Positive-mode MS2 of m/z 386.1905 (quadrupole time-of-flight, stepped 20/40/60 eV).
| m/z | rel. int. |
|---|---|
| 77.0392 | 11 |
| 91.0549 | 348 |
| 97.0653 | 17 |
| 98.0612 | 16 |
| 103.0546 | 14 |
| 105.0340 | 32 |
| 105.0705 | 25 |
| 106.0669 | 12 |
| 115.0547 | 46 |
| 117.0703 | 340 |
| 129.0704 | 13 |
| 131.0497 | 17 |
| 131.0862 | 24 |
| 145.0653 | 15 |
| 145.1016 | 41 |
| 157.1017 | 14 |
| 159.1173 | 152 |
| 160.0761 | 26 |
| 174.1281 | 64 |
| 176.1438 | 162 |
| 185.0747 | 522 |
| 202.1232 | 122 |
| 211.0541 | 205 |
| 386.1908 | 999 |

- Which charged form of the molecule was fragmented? [M+H]+
- Anyone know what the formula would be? C21H27N3O2S
- Deduced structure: CC1(C)CC(c2ccccc2)N(C(=O)Nc2ncc(C3CCOCC3)s2)C1
